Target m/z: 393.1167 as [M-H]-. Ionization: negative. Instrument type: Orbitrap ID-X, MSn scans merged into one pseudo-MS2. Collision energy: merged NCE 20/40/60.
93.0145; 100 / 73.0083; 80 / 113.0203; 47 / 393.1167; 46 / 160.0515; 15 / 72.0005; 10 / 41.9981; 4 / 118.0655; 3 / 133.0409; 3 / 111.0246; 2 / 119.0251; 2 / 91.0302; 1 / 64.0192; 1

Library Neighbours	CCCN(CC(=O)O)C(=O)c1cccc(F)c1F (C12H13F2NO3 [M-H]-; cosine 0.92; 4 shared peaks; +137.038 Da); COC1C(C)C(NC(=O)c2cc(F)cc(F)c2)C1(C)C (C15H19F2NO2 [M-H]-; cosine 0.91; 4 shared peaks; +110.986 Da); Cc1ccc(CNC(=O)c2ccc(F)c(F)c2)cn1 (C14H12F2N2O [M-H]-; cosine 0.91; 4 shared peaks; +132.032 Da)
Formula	C21H16F2N4O2
Fragments	113.0203 C6H3F2-; 93.0145 C6H2F-; 73.0083 C6H-
Diagnostic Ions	41.9981 = cyanate
Name	3,5-DIFLUORO-N-[6-(2-OXO-3-PHENYLIMIDAZOLIDIN-1-YL)PYRIDIN-3-YL]BENZAMIDE
Smiles	O=C(Nc1ccc(N2CCN(c3ccccc3)C2=O)nc1)c1cc(F)cc(F)c1
